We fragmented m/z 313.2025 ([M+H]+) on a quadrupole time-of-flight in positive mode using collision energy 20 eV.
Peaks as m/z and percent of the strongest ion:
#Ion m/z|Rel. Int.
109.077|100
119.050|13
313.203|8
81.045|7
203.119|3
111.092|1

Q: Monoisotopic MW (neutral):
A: 312.1950
Q: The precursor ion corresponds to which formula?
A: C18H25N4O+
Q: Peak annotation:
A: 119.050 C8H7O+, 109.077 C6H9N2+, 81.045 C4H5N2+
Q: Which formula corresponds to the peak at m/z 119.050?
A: C8H7O+
Q: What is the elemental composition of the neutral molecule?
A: C18H24N4O
Q: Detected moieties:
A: amide; tertiary amine; benzene ring; piperazine; pyrazole
Q: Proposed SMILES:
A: CCn1nccc1CN1CCN(C(=O)c2ccc(C)cc2)CC1
